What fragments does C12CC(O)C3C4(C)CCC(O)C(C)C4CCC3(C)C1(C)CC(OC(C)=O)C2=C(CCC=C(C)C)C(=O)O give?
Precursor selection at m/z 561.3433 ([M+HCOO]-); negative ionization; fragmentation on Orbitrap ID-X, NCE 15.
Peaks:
515.336;1.00 <C31H47O6->
455.315;0.06 <C29H43O4->
59.013;0.04 <C2H3O2->
471.347;0.02 <C30H47O4->
